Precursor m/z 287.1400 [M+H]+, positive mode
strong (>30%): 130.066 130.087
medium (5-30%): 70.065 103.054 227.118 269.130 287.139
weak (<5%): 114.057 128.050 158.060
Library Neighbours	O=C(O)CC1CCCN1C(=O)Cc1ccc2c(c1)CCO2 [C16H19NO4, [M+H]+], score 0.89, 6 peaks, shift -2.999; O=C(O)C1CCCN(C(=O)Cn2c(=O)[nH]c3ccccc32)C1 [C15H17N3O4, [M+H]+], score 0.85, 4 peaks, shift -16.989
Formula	C16H18N2O3
Fragments	269.130 C16H17N2O2+, 227.118 C14H15N2O+, 158.060 C10H8NO+, 130.087 C6H12NO2+, 130.066 C9H8N+, 70.065 C4H8N+
Smiles	O=C(O)CC1CCCN1C(=O)Cc1c[nH]c2ccccc12
Name	2-{1-[2-(1H-indol-3-yl)acetyl]pyrrolidin-2-yl}acetic acid
Instrument	Bruker timsTOF Pro 2
Collision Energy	stepped 20/40/60 eV
